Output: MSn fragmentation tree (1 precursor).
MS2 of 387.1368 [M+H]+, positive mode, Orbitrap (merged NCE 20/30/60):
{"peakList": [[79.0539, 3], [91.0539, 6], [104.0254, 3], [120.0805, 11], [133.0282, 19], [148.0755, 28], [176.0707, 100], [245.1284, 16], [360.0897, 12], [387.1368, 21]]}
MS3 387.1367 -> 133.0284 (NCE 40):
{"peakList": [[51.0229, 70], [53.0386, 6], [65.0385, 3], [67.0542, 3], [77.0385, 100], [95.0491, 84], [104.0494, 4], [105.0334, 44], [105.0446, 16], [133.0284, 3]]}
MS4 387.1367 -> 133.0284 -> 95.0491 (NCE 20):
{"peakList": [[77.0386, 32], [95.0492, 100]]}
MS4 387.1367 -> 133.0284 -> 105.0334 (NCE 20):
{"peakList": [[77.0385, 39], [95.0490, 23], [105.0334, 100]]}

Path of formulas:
C20H23N2O4S+ -(C12H18N2O2S)-> C8H5O2+ -(CO)-> C7H5O+
1. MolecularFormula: C20H22N2O4S
2. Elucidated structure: CN(C)C(=O)c1cccc(C(=O)NC2CC(S(=O)(=O)c3ccccc3)C2)c1
3. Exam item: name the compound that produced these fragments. N1,N1-dimethyl-N3-[(1r,3r)-3-(benzenesulfonyl)cyclobutyl]benzene-1,3-dicarboxamide
